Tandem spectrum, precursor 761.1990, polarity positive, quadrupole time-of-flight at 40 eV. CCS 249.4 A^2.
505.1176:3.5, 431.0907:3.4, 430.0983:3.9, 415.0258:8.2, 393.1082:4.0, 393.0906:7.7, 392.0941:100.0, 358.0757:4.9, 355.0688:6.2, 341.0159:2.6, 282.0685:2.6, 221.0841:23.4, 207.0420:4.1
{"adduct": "[2M+Na]+", "formula": "C15H14F3N5O3", "rdbe": "10", "groups": "amide; imide; pyridine; trifluoromethyl", "smiles": "O=C(CCN1C(=O)CCC1=O)NCc1nnc2ccc(C(F)(F)F)cn12"}
